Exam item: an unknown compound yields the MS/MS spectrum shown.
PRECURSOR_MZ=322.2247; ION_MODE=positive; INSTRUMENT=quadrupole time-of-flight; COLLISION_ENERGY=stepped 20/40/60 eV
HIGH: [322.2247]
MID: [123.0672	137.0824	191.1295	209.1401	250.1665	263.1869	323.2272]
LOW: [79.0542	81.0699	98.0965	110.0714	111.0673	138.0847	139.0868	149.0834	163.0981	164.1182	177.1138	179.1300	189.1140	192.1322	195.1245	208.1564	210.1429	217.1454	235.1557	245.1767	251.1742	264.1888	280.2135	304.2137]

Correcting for [M+H]+, the parent compound comes out at 322.2247 - 1.0073 = 321.2174 Da.
My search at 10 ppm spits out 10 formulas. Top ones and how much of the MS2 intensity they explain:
C14H32N3O3P -2.2 ppm, 75%
C15H32ClN3O2 -2.7 ppm, 70%
C16H27N5O2 +3.0 ppm, 81%
C11H28ClN9 +5.6 ppm, 32%
C15H31NO6 +7.1 ppm, 63%
Given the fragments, C16H27N5O2 is the most plausible formula (+3.0 ppm; RDBE 6).
Explained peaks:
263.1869 C14H23N4O+, loss of C2H5NO
250.1665 C12H20N5O+, loss of C4H8O
209.1401 C10H17N4O+, loss of C6H11NO
208.1564 C10H18N5+, loss of C6H10O2
191.1295 C10H15N4+, loss of C6H13NO2
163.0981 C8H11N4+, loss of C8H17NO2
137.0824 C6H9N4+, loss of C10H19NO2
123.0672 C5H7N4+, loss of C11H21NO2
98.0965 C6H12N+, loss of C10H16N4O2
We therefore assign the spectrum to C1(CNC(C)=O)CCCN(c2cc(NC(CC)CO)ncn2)C1, a compound of formula C16H27N5O2.
